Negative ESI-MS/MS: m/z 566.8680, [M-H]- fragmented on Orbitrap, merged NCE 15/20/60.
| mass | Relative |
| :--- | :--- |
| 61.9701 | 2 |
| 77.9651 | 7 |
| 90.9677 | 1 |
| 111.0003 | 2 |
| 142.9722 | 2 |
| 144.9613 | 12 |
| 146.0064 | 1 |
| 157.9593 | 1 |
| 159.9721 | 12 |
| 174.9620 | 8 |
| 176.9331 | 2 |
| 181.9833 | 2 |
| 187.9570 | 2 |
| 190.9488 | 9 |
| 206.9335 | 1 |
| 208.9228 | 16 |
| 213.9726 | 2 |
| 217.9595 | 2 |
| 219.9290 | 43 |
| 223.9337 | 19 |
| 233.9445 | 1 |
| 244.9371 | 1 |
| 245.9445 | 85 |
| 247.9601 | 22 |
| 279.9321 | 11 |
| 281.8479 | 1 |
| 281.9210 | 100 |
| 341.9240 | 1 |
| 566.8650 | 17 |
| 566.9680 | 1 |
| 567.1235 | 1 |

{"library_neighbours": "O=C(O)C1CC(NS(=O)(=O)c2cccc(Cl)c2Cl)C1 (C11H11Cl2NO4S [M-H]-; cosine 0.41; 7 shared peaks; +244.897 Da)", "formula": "C16H16Cl4N2O4S4", "fragments": "281.9210 C8H6Cl2NO2S2-, 247.9601 C8H7ClNO2S2-, 245.9445 C8H5ClNO2S2-", "class": "Benzenoids > Benzene and substituted derivatives > Benzenesulfonamides", "groups": "sulfonamide; benzene ring; aryl chloride", "smiles": "O=S(=O)(NCCSSCCNS(=O)(=O)c1cc(Cl)ccc1Cl)c1cc(Cl)ccc1Cl", "name": "KC7f2"}
